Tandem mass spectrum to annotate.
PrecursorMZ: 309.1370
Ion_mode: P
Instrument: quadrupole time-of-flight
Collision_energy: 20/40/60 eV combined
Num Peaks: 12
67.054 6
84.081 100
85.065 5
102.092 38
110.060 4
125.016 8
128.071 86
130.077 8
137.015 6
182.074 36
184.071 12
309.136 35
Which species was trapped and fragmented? [M+H]+. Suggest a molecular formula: C16H21ClN2O2. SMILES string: O=C(NCC1(c2ccc(Cl)cc2)CC1)N1CCCC(O)C1.
